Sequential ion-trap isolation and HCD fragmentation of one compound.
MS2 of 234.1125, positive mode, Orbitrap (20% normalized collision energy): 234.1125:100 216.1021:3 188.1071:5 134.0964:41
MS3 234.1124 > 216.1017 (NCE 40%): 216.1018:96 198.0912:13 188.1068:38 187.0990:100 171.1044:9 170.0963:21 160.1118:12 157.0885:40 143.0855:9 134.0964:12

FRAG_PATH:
C13H16NO3+ -(H2O)-> C13H14NO2+
Identify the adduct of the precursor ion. [M+H]+. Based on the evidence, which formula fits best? C13H15NO3. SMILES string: Cc1cccc(N2CC(C(=O)O)CC2=O)c1C.
